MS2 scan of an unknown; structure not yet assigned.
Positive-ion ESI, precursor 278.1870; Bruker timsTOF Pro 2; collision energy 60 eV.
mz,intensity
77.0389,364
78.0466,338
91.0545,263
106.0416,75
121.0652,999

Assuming [M+H]+, subtracting the adduct gives 278.1870 - 1.0073 = 277.1797 Da for the neutral.
Exam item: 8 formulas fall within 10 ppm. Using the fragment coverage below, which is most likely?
C8H23N9S 0.0 ppm, 66%
C12H24FN3O3 -1.6 ppm, 20%
C15H23N3O2 +2.5 ppm, 100%
C10H24ClN7 +5.6 ppm, 53%
C15H23N3O2 explains the most fragment signal, so it is taken as the formula (+2.5 ppm, 6 rings plus double bonds).
Fragment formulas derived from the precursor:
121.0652 C8H9O+, loss of C7H15N3O; methoxybenzyl
91.0545 C7H7+, loss of C8H17N3O2; benzyl/tropylium
78.0466 C6H6+, loss of C9H18N3O2
77.0389 C6H5+, loss of C9H19N3O2; phenyl
Substructures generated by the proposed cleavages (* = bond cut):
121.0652 *Cc1ccc(OC)cc1
91.0545 *Cc1ccc(*)cc1
78.0466 *c1ccc(*)cc1
77.0389 *c1ccc(*)cc1
Compound: 2-{4-[(4-methoxyphenyl)methyl]-1,4-diazepan-1-yl}acetamide. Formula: C15H23N3O2. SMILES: NC(=O)CN1CCCN(Cc2ccc(OC)cc2)CC1.
